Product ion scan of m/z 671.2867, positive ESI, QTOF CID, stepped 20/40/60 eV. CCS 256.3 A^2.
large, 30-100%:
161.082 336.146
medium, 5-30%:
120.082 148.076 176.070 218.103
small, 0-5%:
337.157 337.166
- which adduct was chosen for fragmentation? [2M+H]+
- Molecular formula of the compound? C18H17N5O2
- Assign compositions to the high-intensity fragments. 336.146 C18H18N5O2+, 218.103 C10H12N5O+, 176.070 C10H10NO2+, 161.082 C8H9N4+, 148.076 C9H10NO+, 120.082 C8H10N+
- Does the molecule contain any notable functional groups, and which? amide, benzene ring
- Please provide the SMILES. O=C(Cc1ccccc1)NCC(=O)Nc1ccc(-c2nnc[nH]2)cc1
- Name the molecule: 2-phenyl-N-({[4-(4H-1,2,4-triazol-3-yl)phenyl]carbamoyl}methyl)acetamide
